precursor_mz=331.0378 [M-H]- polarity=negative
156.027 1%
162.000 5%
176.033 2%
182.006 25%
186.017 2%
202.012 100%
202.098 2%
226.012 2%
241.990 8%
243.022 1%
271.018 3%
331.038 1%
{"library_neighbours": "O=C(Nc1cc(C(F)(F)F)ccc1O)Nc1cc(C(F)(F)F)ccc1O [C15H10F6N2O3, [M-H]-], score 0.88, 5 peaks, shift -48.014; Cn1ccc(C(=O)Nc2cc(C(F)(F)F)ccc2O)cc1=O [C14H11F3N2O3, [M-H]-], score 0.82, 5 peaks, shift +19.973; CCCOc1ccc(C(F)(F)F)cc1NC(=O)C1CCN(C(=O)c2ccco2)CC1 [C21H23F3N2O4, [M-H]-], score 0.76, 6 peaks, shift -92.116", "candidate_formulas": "C21H7F3O (+0.5 ppm), C13H11F3N2O3S (+2.5 ppm), C12H9N6O4P (+8.4 ppm), C11H19F2O3PS2 (-9.2 ppm); 112 CHNOPSFCl formulas within 10 ppm", "formula": "C13H11F3N2O3S", "fragments": "202.012 C8H3F3NO2-, 182.006 C8H2F2NO2-, 162.000 C8HFNO2-", "smiles": "COCc1nc(C(=O)Nc2cc(C(F)(F)F)ccc2O)cs1", "instrument": "Bruker timsTOF Pro 2", "collision_energy": "40 eV", "ccs": "174.4"}
